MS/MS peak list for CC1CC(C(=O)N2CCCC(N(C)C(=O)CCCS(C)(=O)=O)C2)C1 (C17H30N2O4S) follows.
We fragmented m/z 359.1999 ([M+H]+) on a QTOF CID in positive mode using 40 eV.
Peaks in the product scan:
69.0706:50[C5H9+] 84.0815:999[C5H10N+] 97.0654:44[C6H9O+] 115.1236:47[C6H15N2+] 121.0323:167[C4H9O2S+] 138.0919:27[C8H12NO+] 149.0272:68[C5H9O3S+] 180.0692:22[C6H14NO3S+] 180.1388:252[C11H18NO+] 211.1811:106[C12H23N2O+] 232.1013:56[C10H18NO3S+] 263.1433:124[C11H23N2O3S+] 359.2006:31[C17H31N2O4S+]
